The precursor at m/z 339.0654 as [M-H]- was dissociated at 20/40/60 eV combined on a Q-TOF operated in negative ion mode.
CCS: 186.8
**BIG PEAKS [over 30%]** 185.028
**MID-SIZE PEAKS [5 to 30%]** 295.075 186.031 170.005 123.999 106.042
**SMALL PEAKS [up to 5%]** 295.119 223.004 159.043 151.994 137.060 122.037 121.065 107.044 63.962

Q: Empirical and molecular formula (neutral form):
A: C14H16N2O6S
Q: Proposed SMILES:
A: CCc1oncc1NS(=O)(=O)c1ccc(OC)c(CC(=O)O)c1
Q: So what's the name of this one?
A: 2-{5-[(5-ethyl-1,2-oxazol-4-yl)sulfamoyl]-2-methoxyphenyl}acetic acid
